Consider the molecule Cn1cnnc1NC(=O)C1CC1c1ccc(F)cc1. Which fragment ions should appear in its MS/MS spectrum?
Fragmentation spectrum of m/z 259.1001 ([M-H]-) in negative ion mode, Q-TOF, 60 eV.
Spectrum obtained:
133.046 ... 100.0 / 113.039 ... 26.4 / 135.061 ... 9.2 / 115.054 ... 5.9 / 97.052 ... 5.5 / 83.037 ... 4.0 / 141.034 ... 3.9 / 161.040 ... 3.8 / 161.051 ... 2.8 / 109.015 ... 2.2 / 135.072 ... 2.2
Collision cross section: 164.6
